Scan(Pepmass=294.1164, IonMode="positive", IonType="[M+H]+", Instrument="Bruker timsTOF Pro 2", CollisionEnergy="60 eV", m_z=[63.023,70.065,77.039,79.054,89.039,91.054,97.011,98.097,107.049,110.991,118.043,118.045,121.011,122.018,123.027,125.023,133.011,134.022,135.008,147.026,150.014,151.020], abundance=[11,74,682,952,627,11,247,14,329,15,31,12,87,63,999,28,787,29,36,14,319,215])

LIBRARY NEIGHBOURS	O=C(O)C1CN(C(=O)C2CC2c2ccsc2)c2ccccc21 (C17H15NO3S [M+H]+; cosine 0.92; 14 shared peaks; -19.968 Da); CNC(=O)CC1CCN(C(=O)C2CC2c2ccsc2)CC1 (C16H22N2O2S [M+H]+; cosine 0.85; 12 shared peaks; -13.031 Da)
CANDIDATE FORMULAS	C15H19NO3S (+1.9 ppm), C12H17F2NO5 (+5.6 ppm), C13H16FN5S (-6.6 ppm), C7H15F4N5O3 (-6.8 ppm); 25 CHNOPSFCl formulas within 10 ppm
FORMULA	C15H19NO3S
SMILES	CC(CN(C(=O)C1CC1c1ccsc1)C1CC1)C(=O)O
